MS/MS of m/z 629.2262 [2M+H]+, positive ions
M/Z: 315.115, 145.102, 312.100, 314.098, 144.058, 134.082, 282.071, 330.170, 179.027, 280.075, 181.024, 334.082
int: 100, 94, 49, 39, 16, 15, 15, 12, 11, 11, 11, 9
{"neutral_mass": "314.1089", "formula": "C17H18N2O2S", "precursor_ion": "C34H37N4O4S2+", "fragments": "179.027 C8H7N2OS+; 145.102 C11H13+", "rdbe": "10", "smiles": "Cc1ccccc1C(NC(=O)c1cc(C(N)=O)cs1)C1CC1", "instrument": "Bruker timsTOF Pro 2", "collision_energy": "stepped 20/40/60 eV", "ccs": "240.7"}
